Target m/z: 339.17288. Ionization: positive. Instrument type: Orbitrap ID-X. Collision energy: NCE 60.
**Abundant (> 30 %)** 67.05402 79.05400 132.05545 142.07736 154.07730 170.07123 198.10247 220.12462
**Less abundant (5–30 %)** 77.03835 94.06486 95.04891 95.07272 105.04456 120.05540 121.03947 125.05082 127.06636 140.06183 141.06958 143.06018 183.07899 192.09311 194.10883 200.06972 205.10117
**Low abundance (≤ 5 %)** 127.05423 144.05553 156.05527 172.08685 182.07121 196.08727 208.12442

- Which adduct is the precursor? [M+H]+
- Can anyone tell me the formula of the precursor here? C18H20FN6+
- What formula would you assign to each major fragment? 198.10247 C12H12N3+, 170.07123 C10H8N3+, 154.07730 C7H9FN3+
- Peak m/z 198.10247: C12H12N3+
- Provide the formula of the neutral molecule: C18H19FN6
- Substructure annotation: aniline nitrogen, nitrile, pyridine, pyrrolidine, pyrimidine, aryl fluoride
- What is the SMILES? CCc1ncnc(N2CCC3CN(c4ccc(C#N)cn4)CC32)c1F
